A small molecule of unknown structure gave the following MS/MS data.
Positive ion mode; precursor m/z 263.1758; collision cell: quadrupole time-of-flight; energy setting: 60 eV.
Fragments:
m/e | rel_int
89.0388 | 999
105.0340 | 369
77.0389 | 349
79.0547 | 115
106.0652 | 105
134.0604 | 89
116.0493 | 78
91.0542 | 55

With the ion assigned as [M+H]+, the free molecule has mass 263.1758 - 1.0073 = 262.1685.
Within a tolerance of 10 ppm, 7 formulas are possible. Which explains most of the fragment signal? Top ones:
C8H22N8S -1.1 ppm, 5%
C15H22N2O2 +1.5 ppm, 100%
C10H23ClN6 +4.8 ppm, 21%
C13H27O3P -4.8 ppm, 0%
C8H19FN8O +7.4 ppm, 5%
C15H22N2O2 accounts for the largest share of fragment intensity and is selected (+1.5 ppm, RDBE 6).
How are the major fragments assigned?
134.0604 C8H8NO+, loss of C7H15NO
116.0493 C8H6N+, loss of C7H17NO2
106.0652 C7H8N+, loss of C8H15NO2
105.0340 C7H5O+, loss of C8H18N2O; benzoyl
91.0542 C7H7+, loss of C8H16N2O2; benzyl/tropylium
89.0388 C7H5+, loss of C8H18N2O2
79.0547 C6H7+, loss of C9H16N2O2
77.0389 C6H5+, loss of C9H18N2O2; phenyl
Here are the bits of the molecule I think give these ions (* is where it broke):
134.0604 *C(=O)c1ccc(CN)cc1
106.0652 *c1ccc(CN)cc1
105.0340 *C(=O)c1ccc(*)cc1
91.0542 *Cc1ccc(*)cc1
So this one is 1-{1-[4-(aminomethyl)benzoyl]piperidin-4-yl}ethan-1-ol, C15H22N2O2, with SMILES CC(O)C1CCN(C(=O)c2ccc(CN)cc2)CC1.
